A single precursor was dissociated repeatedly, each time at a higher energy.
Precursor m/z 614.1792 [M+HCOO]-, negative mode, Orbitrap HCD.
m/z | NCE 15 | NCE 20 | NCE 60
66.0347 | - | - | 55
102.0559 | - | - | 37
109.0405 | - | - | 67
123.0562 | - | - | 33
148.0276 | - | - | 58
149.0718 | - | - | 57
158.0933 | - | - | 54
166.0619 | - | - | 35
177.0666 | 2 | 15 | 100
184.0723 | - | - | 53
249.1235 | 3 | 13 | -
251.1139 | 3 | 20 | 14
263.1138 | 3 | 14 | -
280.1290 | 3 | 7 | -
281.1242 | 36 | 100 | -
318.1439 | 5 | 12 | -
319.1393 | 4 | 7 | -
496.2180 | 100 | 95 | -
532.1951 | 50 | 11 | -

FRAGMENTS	532.1951 C25H31ClN5O6-; 496.2180 C25H30N5O6-
FORMULA	C25H33Cl2N5O6
CLASS	Peptidomimetics / Hybrid peptides
NP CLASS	Amino acids and Peptides / Oligopeptides / Cyclic peptides
NAME	actinc
SMILES	C1C(Cl)C(Cl)C2C(=O)NC(CC)C(=O)NC(CO)C(=O)NC(c3ccccc3)CC(=O)NC(CC)C(=O)N12
